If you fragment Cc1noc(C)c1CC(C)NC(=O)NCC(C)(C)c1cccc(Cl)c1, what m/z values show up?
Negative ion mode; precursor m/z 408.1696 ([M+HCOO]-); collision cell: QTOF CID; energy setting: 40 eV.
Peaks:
ABUNDANT: [153.0480 [C9H10Cl-]]
LESS ABUNDANT: [111.0353 153.1167 208.1098 [C10H14N3O2-]]
LOW ABUNDANCE: [225.0739]
Ion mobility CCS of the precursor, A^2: 199.7
